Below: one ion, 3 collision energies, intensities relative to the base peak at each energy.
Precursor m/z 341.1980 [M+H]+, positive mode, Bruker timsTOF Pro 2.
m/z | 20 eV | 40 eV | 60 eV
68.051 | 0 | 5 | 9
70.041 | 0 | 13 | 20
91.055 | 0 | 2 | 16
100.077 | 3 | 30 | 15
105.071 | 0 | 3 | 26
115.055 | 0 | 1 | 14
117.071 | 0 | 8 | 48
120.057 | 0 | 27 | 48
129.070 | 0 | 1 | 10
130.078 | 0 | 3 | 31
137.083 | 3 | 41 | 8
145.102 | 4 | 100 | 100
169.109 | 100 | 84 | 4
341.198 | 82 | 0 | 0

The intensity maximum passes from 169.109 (C7H13N4O+) at low energy to 145.102 (C11H13+) at high energy.
1. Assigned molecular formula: C19H24N4O2
2. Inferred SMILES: C1CCCc2cc(CC(=O)N3CC(OC)CC3c3ncn[nH]3)ccc21
